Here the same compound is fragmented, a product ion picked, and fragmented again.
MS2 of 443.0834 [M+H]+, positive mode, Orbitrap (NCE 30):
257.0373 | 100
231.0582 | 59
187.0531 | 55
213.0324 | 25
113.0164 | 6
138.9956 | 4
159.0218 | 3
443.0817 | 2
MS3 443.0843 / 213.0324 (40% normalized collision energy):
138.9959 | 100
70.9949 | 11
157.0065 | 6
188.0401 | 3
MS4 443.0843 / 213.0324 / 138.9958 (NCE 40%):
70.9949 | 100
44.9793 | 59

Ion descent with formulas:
C20H19N4O4S2+, minus C12H10N2OS gives C8H9N2O3S+, minus C3H6O2 gives C5H3N2OS+
formula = C20H18N4O4S2
smiles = CCOC(=O)Cc1csc(NC(=O)c2sc3nc4ccc(OC)cc4cc3c2N)n1
name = ethyl (2-{[(3-amino-6-methoxythieno[2,3-b]quinolin-2-yl)carbonyl]amino}-1,3-thiazol-4-yl)acetate
